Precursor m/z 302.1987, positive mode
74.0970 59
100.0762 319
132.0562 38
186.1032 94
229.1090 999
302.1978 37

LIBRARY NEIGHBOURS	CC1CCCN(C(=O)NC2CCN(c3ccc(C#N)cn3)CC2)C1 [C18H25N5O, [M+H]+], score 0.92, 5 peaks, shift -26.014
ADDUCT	[M+H]+
FORMULA	C16H23N5O
PRECURSOR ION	C16H24N5O+
FRAGMENTS	229.1090 C12H13N4O+; 186.1032 C11H12N3+; 132.0562 C7H6N3+; 100.0762 C5H10NO+; 74.0970 C4H12N+
SMILES	CCN(CC)C(=O)NC1CCN(c2ccc(C#N)cn2)CC1
INSTRUMENT	Bruker timsTOF Pro 2
COLLISION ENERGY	20 eV
CCS	175.6
